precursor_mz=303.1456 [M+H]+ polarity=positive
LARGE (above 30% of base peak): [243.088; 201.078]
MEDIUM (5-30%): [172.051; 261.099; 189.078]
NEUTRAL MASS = 302.1379
CANDIDATE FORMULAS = C8H24ClN6O2P (-1.2 ppm), C15H18N4O3 (+1.4 ppm), C13H23N2O4P (-4.0 ppm), C11H22F3N2O2P (+4.1 ppm), C10H24F2N4S2 (-9.0 ppm); 33 CHNOPSFCl formulas within 10 ppm
FORMULA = C15H18N4O3
FRAGMENTS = 261.099 C12H13N4O3+, 243.088 C12H11N4O2+, 201.078 C10H9N4O+, 189.078 C9H9N4O+, 172.051 C9H6N3O+
NEUTRAL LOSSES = C3H6 (propene) to 261.099
GROUPS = ester, amide, benzene ring
SMILES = CC(C)OC(=O)CCNC(=O)c1cnn(-c2ccccc2)n1
INSTRUMENT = Bruker timsTOF Pro 2
COLLISION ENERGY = 20 eV
CCS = 176.5
